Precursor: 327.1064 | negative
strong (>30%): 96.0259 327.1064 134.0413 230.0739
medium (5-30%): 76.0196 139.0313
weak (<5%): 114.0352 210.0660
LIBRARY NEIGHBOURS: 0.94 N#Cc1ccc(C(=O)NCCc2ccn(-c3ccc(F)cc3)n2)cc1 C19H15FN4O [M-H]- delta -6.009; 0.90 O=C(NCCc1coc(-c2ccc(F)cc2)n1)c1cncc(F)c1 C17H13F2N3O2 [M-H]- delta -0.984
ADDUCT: [M-H]-
CANDIDATE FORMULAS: C17H14F2N4O (+0.3 ppm), C10H22FN4O3PS (+0.8 ppm), C10H17N8O3P (-7.5 ppm), C12H25O6PS (+8.3 ppm); 63 CHNOPSFCl formulas within 10 ppm
FORMULA: C17H14F2N4O
FRAGMENTS: 230.0739 C12H9FN3O-, 139.0313 C6H4FN2O-, 96.0259 C5H3FN-, 76.0196 C5H2N-
RDBE: 12
GROUPS: amide, benzene ring, pyridine, pyrazole, aryl fluoride
SMILES: O=C(NCCc1ccn(-c2ccc(F)cc2)n1)c1cncc(F)c1
NAME: 5-fluoro-N-{2-[1-(4-fluorophenyl)-1H-pyrazol-3-yl]ethyl}pyridine-3-carboxamide
INSTRUMENT: Bruker timsTOF Pro 2
COLLISION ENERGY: stepped 20/40/60 eV
CCS: 182.8
